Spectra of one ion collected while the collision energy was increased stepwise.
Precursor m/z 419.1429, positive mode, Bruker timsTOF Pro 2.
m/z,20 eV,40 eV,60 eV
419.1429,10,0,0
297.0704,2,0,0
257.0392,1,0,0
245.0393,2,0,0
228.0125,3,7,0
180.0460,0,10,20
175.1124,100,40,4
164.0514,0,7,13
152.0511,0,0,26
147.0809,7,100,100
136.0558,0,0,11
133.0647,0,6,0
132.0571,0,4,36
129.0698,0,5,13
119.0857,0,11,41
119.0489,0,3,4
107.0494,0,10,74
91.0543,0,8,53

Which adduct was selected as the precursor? [M+H]+. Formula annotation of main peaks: 164.0514 C9H7FNO+, 152.0511 C8H7FNO+, 147.0809 C10H11O+, 136.0558 C8H7FN+, 132.0571 C9H8O+, 129.0698 C10H9+, 119.0857 C9H11+, 107.0494 C7H7O+. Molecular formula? C21H23FN2O4S. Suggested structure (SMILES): CCOc1ccc(C2CCCN2S(=O)(=O)c2cc3c(cc2F)NC(=O)CC3)cc1. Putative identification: 6-{[2-(4-ethoxyphenyl)pyrrolidin-1-yl]sulfonyl}-7-fluoro-1,2,3,4-tetrahydroquinolin-2-one.
